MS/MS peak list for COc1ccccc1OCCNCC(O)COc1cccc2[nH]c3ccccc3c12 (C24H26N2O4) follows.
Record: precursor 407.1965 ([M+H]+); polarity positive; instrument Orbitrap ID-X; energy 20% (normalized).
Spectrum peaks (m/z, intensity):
intense, above 30% of base peak | 407.1974 [C24H27N2O4+], 224.1288 [C12H18NO3+], 283.1451 [C17H19N2O2+], 222.0920 [C15H12NO+], 100.0758 [C5H10NO+]
moderate, 5-30% | 180.1024 [C10H14NO2+], 206.1182 [C12H16NO2+], 196.0761 [C13H10NO+]
faint, below 5% | 210.0920 [C14H12NO+], 56.0495 [C3H6N+], 151.0756 [C9H11O2+], 184.0756 [C12H10NO+], 86.0602 [C4H8NO+], 44.0496 [C2H6N+], 240.1031 [C15H14NO2+]
